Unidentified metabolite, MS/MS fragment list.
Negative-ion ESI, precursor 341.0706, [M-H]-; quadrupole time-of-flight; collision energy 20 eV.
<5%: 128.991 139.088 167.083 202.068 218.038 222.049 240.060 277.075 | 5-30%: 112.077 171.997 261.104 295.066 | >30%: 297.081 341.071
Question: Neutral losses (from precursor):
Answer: CO2 (carbon dioxide) to 297.081; CH2O2 (formic acid (or H2O + CO)) to 295.066
Question: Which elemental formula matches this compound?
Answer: C15H16ClFN2O4
Question: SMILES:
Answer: CNC(=O)C1CCC(C(=O)O)N(C(=O)c2ccc(F)c(Cl)c2)C1
